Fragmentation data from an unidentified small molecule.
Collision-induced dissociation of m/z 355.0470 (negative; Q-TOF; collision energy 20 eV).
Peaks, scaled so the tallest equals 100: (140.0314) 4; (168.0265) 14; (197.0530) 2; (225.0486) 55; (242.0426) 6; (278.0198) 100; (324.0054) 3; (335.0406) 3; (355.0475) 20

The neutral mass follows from [M-H]- as 355.0470 + 1.0073 = 356.0543 Da.
Of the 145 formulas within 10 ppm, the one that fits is C16H12ClF3N2O2 (+0.9 ppm, RDBE 10).
Here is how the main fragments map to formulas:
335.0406 C16H10ClF2N2O2-, loss of hydrogen fluoride (FH)
242.0426 C14H6F2NO-, loss of C2H5ClFNO
168.0265 C8H4F2NO-, loss of C8H7ClFNO
140.0314 C7H4F2N-, loss of C9H7ClFNO2
Substructure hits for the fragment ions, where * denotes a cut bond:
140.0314 *NC(*)c1ccc(F)c(F)c1
Best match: CNC(=O)C(NC(=O)c1ccc(Cl)cc1F)c1ccc(F)c(F)c1 [C16H12ClF3N2O2]
